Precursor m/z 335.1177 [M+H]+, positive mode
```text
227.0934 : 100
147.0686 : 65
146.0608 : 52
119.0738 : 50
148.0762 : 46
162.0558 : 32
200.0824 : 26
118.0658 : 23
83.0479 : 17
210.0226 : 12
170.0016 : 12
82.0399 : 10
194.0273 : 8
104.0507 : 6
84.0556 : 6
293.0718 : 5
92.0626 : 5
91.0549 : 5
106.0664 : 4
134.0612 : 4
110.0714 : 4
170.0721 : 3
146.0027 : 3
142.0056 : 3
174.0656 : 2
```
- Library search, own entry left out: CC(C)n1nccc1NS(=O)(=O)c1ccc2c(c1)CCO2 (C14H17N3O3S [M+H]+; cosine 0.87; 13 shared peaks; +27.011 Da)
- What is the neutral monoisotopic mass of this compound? 334.1100
- Neutral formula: C15H18N4O3S
- Exercise: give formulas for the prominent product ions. 210.0226 C9H8NO3S+, 194.0273 C9H8NO2S+, 170.0016 C5H4N3O2S+, 148.0762 C9H10NO+, 146.0608 C9H8NO+, 119.0738 C8H9N+, 118.0658 C8H8N+, 82.0399 C3H4N3+
- Deduced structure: CC(C)n1nccc1NS(=O)(=O)c1ccc2c(c1)CCC(=O)N2
- Name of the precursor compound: 2-oxo-N-[1-(propan-2-yl)-1H-pyrazol-5-yl]-1,2,3,4-tetrahydroquinoline-6-sulfonamide
- Instrument: Bruker timsTOF Pro 2
- Energy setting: 40 eV
- Collision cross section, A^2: 182.2
